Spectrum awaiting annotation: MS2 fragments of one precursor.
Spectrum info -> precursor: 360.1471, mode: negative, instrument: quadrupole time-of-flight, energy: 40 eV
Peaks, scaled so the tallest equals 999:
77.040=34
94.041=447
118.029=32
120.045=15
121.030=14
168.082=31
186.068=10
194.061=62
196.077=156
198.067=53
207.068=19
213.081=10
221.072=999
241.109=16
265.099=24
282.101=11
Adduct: [M-H]-
Formula: C20H19N5O2
Smiles: N(CCNc1ncccn1)C(=O)c1ccccc1NC(=O)c1ccccc1
